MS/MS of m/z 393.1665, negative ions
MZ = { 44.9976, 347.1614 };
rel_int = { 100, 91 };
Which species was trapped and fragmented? [M+HCOO]-. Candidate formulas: C18H24N2O5 (-0.6 ppm), C11H21FN8O4 (+3.8 ppm), C17H27F2O3P (+4.9 ppm); 28 CHNOPSFCl formulas within 5 ppm. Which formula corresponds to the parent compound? C18H24N2O5. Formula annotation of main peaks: 347.1614 C18H23N2O5-; 44.9976 CHO2-. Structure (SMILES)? COC(=O)C1CC(NC(=O)c2ccccc2)CN1C(=O)OC(C)(C)C. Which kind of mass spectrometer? Orbitrap ID-X. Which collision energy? NCE 20%.
